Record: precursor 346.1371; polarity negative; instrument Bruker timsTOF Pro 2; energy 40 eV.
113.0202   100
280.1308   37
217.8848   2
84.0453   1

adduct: [M-H]-
candidate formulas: C18H19F2N3O2 (-0.5 ppm), C10H21ClF3N7O (-1.3 ppm), C11H19F2N9S (-2.4 ppm); 61 CHNOPSFCl formulas within 10 ppm
formula: C18H19F2N3O2
smiles: Cn1nc(C2CC2)cc1C(=O)NC1CCOC1c1ccc(F)c(F)c1
